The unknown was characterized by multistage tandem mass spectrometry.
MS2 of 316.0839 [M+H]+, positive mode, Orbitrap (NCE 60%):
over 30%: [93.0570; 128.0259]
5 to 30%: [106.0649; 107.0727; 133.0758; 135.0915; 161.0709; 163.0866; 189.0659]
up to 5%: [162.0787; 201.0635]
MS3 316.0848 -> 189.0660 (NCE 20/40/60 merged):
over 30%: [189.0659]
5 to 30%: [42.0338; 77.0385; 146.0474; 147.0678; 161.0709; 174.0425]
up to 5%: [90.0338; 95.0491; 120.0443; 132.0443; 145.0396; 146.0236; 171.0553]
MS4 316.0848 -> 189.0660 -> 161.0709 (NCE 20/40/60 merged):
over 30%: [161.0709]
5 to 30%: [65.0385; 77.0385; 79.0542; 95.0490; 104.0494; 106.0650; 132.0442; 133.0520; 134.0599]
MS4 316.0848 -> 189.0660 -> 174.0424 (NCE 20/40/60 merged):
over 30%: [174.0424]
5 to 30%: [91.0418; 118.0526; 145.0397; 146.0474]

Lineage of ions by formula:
C16H15ClN3O2+ -(C6H6ClN)-> C10H9N2O2+ -(CO)-> C9H9N2O+
C16H15ClN3O2+ -(C6H6ClN)-> C10H9N2O2+ -(CH3)-> C9H6N2O2+
Q: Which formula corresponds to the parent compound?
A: C16H14ClN3O2
Q: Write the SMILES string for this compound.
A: CN1C(=O)Cc2cc(NC(=O)Nc3cccc(Cl)c3)ccc21
